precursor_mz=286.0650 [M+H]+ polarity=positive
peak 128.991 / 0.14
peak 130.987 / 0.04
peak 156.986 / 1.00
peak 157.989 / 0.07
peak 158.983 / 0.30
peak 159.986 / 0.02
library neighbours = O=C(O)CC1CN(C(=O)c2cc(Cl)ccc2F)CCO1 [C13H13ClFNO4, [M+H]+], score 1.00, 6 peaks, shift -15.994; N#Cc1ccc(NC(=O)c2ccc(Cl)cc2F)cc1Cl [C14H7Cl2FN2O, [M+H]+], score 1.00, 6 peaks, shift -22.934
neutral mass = 285.0568
formula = C13H13ClFNO3
rdbe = 7
smiles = O=C(O)C1CCN(C(=O)c2ccc(Cl)cc2F)CC1
instrument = Bruker timsTOF Pro 2
collision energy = 40 eV
ccs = 161.1
